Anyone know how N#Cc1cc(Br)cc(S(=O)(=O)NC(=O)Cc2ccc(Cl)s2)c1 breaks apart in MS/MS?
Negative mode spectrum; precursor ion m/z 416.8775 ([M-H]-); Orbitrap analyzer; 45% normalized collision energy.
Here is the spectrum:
41.998 29 = CNO-; 63.962 22 = O2S-; 78.918 99 = Br-; 169.982 17; 194.956 57; 195.940 100; 258.918 53 = C7H4BrN2O2S-
